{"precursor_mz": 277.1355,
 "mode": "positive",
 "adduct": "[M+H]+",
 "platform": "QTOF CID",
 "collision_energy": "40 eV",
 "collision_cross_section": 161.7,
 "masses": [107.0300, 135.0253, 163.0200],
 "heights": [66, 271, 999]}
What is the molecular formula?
C15H17FN2O2
Resolved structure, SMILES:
N1(C(=O)c2ccc(F)c3occc23)CCC(NC)CC1
Name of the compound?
1-(7-fluoro-1-benzofuran-4-carbonyl)-N-methylpiperidin-4-amine
